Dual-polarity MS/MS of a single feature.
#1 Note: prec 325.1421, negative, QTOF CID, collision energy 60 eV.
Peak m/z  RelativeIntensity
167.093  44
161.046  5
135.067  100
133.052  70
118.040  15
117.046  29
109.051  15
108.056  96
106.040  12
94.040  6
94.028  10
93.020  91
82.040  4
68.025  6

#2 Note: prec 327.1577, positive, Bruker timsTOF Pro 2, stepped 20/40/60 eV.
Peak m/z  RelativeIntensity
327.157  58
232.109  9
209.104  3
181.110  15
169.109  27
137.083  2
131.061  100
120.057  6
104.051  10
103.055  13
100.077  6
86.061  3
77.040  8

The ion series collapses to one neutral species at 326.1494 from 325.1421 as [M-H]-; 326.1504 from 327.1577 as [M+H]+.
Identify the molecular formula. C16H18N6O2. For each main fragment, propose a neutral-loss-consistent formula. from the [M-H]- precursor, 167.093 C7H11N4O-; 135.067 C6H7N4-; 133.052 C6H5N4-; 108.056 C5H6N3-; 93.020 C3HN4-. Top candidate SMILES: n1cnc(C2CC(OC)CN2C(=O)Cn2ncc3ccccc32)[nH]1. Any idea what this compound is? 2-(1H-indazol-1-yl)-1-[(2S,4R)-4-methoxy-2-(1H-1,2,4-triazol-5-yl)pyrrolidin-1-yl]ethan-1-one.
